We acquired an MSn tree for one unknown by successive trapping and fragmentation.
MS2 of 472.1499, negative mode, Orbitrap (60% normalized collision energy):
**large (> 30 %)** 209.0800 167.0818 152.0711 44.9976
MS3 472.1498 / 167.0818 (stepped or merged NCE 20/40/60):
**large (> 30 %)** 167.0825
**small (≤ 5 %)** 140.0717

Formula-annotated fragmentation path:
C21H22F4N3O5-, minus C13H11F4NO3 gives C8H11N2O2-
Fragmented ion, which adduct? [M+HCOO]-. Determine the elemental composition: C20H21F4N3O3. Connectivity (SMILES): O=C(NCC1(c2cc(F)cc(C(F)(F)F)c2)CC1)Nc1cc(C2CCOCC2)on1.
